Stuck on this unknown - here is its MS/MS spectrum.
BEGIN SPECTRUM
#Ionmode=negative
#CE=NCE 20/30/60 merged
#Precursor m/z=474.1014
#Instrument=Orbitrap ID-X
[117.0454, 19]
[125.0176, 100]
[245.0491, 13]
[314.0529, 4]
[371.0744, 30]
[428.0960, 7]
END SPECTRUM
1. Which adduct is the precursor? [M+HCOO]-
2. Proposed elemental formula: C18H19N7O2S2
3. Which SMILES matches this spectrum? CNC(=O)NC(=O)CSc1nnc(CSc2ccc(C)nn2)n1-c1ccccc1
